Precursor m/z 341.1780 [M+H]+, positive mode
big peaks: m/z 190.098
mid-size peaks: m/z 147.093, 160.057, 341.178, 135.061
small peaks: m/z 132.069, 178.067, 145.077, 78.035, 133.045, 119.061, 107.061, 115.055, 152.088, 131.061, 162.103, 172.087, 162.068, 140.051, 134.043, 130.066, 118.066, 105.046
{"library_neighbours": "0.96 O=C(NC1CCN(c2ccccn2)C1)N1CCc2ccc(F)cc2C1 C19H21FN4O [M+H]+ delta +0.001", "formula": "C19H21FN4O", "smiles": "O=C(NC1CCN(c2ccccn2)C1)N1CCc2cc(F)ccc2C1", "instrument": "Bruker timsTOF Pro 2", "collision_energy": "20/40/60 eV combined", "ccs": "181.7"}
